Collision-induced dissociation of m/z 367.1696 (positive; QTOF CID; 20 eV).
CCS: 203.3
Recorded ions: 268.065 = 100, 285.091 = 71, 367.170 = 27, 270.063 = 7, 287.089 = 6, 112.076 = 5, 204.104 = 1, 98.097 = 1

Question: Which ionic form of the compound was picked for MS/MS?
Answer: [M+H]+
Question: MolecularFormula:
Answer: C18H26N2O4S
Question: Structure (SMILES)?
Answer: O=C(COc1ccc(S(=O)(=O)NC2CCCCC2)cc1)N1CCCC1
